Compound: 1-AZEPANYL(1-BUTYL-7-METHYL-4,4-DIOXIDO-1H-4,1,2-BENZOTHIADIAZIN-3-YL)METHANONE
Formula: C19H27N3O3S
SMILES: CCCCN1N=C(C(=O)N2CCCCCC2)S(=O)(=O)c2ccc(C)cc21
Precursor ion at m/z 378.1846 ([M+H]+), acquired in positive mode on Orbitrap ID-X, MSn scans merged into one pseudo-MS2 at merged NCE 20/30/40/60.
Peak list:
Big peaks (over 30%) | 94.0650 [C6H8N+]; 138.0371 [C7H8NS+]; 151.0323 [C7H7N2S+]; 161.0708 [C9H9N2O+]; 166.0321 [C8H8NOS+]; 207.0950 [C11H15N2S+]; 279.0797 [C13H15N2O3S+]; 297.0903
